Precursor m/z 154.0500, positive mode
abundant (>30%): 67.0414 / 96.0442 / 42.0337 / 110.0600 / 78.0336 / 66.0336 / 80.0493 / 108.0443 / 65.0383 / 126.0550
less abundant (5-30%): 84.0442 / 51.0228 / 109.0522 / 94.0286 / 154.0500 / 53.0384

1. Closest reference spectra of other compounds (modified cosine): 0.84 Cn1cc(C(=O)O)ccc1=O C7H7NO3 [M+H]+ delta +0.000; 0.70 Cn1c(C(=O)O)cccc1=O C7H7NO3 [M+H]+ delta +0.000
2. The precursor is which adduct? [M+H]+
3. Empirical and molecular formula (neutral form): C7H7NO3
4. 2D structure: Cn1ccc(C(=O)O)cc1=O
5. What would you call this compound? 1-methyl-2-oxo-1,2-dihydropyridine-4-carboxylic acid
6. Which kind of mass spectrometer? Orbitrap ID-X
7. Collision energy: NCE 60
